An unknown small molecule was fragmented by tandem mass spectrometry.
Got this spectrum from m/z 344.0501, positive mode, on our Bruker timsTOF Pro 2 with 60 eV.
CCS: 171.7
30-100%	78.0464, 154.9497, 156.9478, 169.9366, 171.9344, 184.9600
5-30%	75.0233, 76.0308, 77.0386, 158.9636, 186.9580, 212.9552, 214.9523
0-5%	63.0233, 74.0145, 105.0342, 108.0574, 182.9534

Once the [M+H]+ adduct is accounted for, M = 344.0501 - 1.0073 = 343.0428 Da.
Elemental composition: C14H18BrNO4, +2.6 ppm, RDBE 6.
Breaking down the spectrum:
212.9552 C8H6BrO2+, loss of C6H13NO2
184.9600 C7H6BrO+, loss of C7H13NO3
169.9366 C6H3BrO+, loss of C8H16NO3
154.9497 C6H4Br+, loss of C8H15NO4
78.0464 C6H6+, loss of C8H13BrNO4
The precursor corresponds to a C14H18BrNO4 species with structure COc1cc(C(=O)N(CCC(=O)O)C(C)C)ccc1Br.
